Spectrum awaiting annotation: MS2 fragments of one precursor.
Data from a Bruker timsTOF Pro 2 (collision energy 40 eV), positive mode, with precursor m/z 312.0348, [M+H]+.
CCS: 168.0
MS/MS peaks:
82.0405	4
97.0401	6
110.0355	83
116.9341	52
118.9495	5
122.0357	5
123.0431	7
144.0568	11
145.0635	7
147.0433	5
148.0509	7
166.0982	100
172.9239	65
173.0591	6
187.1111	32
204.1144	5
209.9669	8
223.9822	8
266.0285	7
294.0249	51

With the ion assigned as [M+H]+, the free molecule has mass 312.0348 - 1.0073 = 311.0275.
The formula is C12H14BrN3O2 (+1.9 ppm, RDBE 7).
Consistent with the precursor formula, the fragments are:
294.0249 C12H13BrN3O+, loss of water (H2O)
223.9822 C8H7BrN3+, loss of C4H8O2
209.9669 C7H5BrN3+, loss of C5H10O2
187.1111 C11H13N3+, loss of CH2BrO2
172.9239 C5H2BrO2+, loss of C7H13N3
166.0982 C8H12N3O+, loss of C4H3BrO
144.0568 C8H6N3+, loss of C4H9BrO2
116.9341 C3H2Br+, loss of C9H13N3O2
110.0355 C4H4N3O+, loss of C8H11BrO
Output: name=5-bromo-N-(3-butyl-1H-pyrazol-5-yl)furan-2-carboxamide; formula=C12H14BrN3O2; smiles=CCCCc1cc(NC(=O)c2ccc(Br)o2)[nH]n1
